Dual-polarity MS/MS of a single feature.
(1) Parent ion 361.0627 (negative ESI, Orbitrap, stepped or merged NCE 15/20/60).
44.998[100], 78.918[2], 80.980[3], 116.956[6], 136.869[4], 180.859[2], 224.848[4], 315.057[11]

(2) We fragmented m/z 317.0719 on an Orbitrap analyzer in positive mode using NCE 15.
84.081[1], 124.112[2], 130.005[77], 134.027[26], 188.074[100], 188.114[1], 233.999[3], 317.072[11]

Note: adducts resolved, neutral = 316.0645 from 361.0627 as [M+HCOO]-, 316.0646 from 317.0719 as [M+H]+.
formula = C13H17ClN2O3S
fragments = from the [M+H]+ precursor, 188.074 C8H14NO2S+; 134.027 C4H8NO2S+; 130.005 C5H5ClNO+
smiles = n1ccc(OC2CCN(S(=O)(=O)C3CC3)CC2)c(Cl)c1
